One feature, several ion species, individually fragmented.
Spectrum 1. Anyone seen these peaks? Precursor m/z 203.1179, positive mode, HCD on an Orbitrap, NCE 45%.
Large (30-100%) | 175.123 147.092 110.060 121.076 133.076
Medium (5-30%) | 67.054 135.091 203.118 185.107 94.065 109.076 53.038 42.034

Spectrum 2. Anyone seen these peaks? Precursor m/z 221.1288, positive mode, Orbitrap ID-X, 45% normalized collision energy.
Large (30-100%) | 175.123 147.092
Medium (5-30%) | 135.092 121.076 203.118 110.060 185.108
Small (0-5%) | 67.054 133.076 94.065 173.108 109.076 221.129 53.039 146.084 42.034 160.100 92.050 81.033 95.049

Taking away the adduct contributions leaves 220.1212 from 203.1179 as [M+H-H2O]+, 220.1215 from 221.1288 as [M+H]+.
Deduce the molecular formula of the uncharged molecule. C12H16N2O2. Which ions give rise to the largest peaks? from the [M+H-H2O]+ precursor, 175.123 C11H15N2+; 147.092 C9H11N2+; 133.076 C8H9N2+; 121.076 C7H9N2+; 110.060 C6H8NO+. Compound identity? 1-(5-METHYLPYRIDIN-2-YL)PIPERIDINE-3-CARBOXYLIC ACID. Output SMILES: Cc1ccc(N2CCCC(C(=O)O)C2)nc1.
